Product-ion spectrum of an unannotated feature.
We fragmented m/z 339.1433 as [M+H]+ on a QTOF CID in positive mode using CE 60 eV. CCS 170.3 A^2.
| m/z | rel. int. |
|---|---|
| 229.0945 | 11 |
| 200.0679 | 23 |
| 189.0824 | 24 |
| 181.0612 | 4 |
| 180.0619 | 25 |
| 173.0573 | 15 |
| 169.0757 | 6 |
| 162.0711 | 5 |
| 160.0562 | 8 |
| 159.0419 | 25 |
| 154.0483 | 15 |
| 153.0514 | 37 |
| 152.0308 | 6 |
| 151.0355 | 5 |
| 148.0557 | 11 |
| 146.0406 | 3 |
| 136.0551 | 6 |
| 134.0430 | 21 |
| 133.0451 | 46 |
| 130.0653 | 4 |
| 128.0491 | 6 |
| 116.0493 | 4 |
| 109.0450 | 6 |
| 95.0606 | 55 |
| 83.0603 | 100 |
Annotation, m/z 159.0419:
C8H6F3+
Anyone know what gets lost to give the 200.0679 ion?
C6H9N3O
Best-fit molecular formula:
C16H17F3N4O
Suggested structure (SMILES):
c1ccc(C2C(=O)NCCN2Cc2cncn2C)c(C(F)(F)F)c1
